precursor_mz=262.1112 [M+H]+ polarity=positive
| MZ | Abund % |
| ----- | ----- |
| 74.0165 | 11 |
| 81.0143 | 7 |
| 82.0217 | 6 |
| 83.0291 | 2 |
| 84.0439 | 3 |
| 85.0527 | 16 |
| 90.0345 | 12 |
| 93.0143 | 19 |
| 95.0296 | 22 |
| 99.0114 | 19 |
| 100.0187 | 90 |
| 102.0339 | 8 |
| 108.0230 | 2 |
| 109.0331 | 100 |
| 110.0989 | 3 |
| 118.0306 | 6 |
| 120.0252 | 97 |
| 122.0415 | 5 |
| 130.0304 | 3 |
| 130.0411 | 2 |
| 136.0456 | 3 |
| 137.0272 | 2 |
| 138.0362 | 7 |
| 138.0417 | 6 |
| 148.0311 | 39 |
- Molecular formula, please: C12H12FN5O
- Fragment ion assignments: 138.0362 C7H5FNO+, 120.0252 C7H3FN+, 109.0331 C6H4FN+, 102.0339 C7H4N+, 100.0187 C7H2N+, 95.0296 C6H4F+, 93.0143 C6H2F+, 85.0527 C2H5N4+
- What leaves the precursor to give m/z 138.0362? C5H8N4
- Propose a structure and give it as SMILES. CCCn1nnnc1COc1ccc(C#N)c(F)c1
- MS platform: Bruker timsTOF Pro 2
- Energy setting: 60 eV
- CCS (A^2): 166.4
